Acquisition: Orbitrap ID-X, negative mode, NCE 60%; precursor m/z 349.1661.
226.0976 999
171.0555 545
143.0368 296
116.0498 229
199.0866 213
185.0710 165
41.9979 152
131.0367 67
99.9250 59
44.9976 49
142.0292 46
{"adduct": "[M-H]-", "formula": "C20H22N4O2", "precursor_ion": "C20H21N4O2-", "fragments": "226.0976 C13H12N3O-; 171.0555 C10H7N2O-; 116.0498 C8H6N-", "groups": "amide, methoxy, tertiary amine, benzene ring, pyridine, indole, piperazine", "smiles": "C1CN(C(=O)c2c[nH]c3ccccc23)CCN1Cc1ccc(OC)nc1", "name": "3-{4-[(6-METHOXYPYRIDIN-3-YL)METHYL]PIPERAZINE-1-CARBONYL}-1H-INDOLE"}
